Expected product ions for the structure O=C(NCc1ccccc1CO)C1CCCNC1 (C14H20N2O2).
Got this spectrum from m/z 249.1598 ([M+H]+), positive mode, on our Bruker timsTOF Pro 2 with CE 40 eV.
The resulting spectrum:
strong (>30%): 77.039 [C6H5+] 84.081 [C5H10N+] 91.054 [C7H7+] 93.070 [C7H9+] 120.081 [C8H10N+] 146.061 [C9H8NO+]
medium (5-30%): 105.070 [C8H9+] 121.065 [C8H9O+]
CCS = 159.7
